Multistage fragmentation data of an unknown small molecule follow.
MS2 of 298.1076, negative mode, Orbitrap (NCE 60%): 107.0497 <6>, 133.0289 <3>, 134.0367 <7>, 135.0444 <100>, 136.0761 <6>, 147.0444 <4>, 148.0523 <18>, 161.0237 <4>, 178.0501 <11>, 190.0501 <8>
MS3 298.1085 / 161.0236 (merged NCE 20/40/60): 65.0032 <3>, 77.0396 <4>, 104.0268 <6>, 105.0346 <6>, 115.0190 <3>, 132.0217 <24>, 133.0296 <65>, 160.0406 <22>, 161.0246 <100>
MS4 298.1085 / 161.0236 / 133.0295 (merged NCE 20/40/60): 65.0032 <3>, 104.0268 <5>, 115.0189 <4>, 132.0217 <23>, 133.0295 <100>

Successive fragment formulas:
C17H16NO4-, minus C8H11NO gives C9H5O3-, minus CO gives C8H5O2-
ADDUCT	[M-H]-
FORMULA	C17H17NO4
SMILES	O=C(C=Cc1ccc(O)c(O)c1)NCCc1ccc(O)cc1
NAME	n-trans-caffeoyltyramine
